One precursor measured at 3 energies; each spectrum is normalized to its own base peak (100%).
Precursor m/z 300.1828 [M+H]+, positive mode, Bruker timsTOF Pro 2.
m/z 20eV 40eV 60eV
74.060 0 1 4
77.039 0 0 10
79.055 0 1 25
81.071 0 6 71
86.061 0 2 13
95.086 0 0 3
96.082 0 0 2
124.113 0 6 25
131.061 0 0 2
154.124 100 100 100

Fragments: 154.124 C9H16NO+, 124.113 C8H14N+, 86.061 C4H8NO+, 81.071 C6H9+, 79.055 C6H7+
Formula: C16H21N5O
Smiles: C12(CCCC1)CN(Cc1nnnn1-c1ccccc1)CCO2
